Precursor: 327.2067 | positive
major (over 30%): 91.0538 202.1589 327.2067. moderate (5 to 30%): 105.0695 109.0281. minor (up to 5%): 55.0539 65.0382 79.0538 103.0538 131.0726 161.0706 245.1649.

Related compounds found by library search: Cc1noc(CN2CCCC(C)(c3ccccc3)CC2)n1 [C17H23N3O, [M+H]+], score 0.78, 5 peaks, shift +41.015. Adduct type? [M+H]+. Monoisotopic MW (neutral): 326.1994. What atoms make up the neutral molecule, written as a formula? C20H26N2O2. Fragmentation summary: 202.1589 C14H20N+, 109.0281 C6H5O2+, 91.0538 C7H7+. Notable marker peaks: 91.0538 = benzyl/tropylium. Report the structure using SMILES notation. CCCCCCc1ccc(C(C)=NNC(=O)c2ccoc2C)cc1. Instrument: Orbitrap ID-X. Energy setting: stepped or merged NCE 20/30/60.
